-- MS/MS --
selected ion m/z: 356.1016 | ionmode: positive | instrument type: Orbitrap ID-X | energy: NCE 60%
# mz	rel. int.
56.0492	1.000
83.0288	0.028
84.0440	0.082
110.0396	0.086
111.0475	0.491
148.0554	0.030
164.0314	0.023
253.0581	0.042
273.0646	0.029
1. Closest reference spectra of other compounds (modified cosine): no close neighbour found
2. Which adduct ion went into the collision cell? [M+H]+
3. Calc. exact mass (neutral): 355.0944
4. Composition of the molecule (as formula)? C16H13F4N3O2
5. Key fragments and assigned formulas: 253.0581 C12H8F3N2O+, 148.0554 C9H7FN+, 111.0475 C6H6FN+, 110.0396 C6H5FN+, 84.0440 C4H6NO+, 56.0492 C3H6N+
6. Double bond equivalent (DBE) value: 10
7. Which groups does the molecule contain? amide, primary amine, benzene ring, pyridine, trifluoromethyl, aryl fluoride
8. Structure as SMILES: n1cc(C(F)(F)F)ccc1Oc1ccc(NC(=O)C2(N)CC2)cc1F
